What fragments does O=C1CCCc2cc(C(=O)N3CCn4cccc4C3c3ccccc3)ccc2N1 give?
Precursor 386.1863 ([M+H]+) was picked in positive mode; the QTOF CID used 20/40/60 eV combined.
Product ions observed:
#m/e,I(rel)
188.0712,999
386.1869,122
231.1129,90
116.0622,86
117.0659,73
144.0573,53
160.0761,52
132.0812,50
115.0546,44
171.0443,36
145.0648,34
281.1292,31
Ion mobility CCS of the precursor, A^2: 199.4
